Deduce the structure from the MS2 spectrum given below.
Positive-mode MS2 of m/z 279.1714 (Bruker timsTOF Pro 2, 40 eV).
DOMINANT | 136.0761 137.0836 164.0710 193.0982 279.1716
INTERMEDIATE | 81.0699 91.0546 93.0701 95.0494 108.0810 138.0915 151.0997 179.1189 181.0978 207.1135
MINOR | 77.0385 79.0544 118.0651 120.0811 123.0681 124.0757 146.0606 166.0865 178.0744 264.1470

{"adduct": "[M+H]+", "formula": "C15H22N2O3", "smiles": "CC(C)c1cc(C(=O)N2CCC(O)C2(C)C)cc(O)n1", "name": "4-(3-hydroxy-2,2-dimethylpyrrolidine-1-carbonyl)-6-(propan-2-yl)pyridin-2-ol"}
